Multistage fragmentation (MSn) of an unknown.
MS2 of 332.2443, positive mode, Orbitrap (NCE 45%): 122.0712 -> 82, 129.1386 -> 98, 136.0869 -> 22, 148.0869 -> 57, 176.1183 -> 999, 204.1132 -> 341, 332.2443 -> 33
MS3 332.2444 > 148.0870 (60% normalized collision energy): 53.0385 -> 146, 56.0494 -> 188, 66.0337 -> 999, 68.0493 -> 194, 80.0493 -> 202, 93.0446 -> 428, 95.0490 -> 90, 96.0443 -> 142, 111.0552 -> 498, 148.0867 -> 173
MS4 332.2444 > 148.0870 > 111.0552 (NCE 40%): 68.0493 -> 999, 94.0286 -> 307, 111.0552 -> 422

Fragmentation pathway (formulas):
C18H30N5O+ -(C10H20N2O)-> C8H10N3+
State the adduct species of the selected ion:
[M+H]+
Molecular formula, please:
C18H29N5O
Structure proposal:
C1CCN(c2nccc(C)n2)CC1C(=O)N1CCN(CCC)CC1
Name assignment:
4-METHYL-2-[3-(4-PROPYLPIPERAZINE-1-CARBONYL)PIPERIDIN-1-YL]PYRIMIDINE
